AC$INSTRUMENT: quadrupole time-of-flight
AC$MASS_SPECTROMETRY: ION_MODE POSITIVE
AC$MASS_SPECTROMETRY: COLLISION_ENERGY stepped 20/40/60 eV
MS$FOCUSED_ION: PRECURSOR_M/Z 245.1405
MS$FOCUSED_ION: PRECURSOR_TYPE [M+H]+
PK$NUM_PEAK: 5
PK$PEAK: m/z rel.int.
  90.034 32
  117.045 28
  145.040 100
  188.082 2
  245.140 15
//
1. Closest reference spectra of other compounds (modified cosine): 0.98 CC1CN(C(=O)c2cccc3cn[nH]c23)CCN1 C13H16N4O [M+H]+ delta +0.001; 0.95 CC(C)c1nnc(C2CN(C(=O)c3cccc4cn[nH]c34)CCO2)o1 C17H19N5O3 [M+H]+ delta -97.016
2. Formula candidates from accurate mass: C10H17FN4O2 (-1.4 ppm), C5H18ClFN8 (+2.2 ppm), C13H16N4O (+3.3 ppm), C12H21ClN2O (-4.2 ppm); 9 CHNOPSFCl formulas within 10 ppm
3. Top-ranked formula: C13H16N4O
4. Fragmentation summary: 145.040 C8H5N2O+, 117.045 C7H5N2+
5. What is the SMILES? CC1CNCCN1C(=O)c1cccc2cn[nH]c12
